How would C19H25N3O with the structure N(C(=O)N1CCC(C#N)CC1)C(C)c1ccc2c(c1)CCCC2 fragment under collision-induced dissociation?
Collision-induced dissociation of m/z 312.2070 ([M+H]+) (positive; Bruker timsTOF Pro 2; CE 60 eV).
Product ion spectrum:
strong (>30%): 117.070
medium (5-30%): 91.055 115.055 129.070 130.078 131.086 159.117
weak (<5%): 94.065 105.070
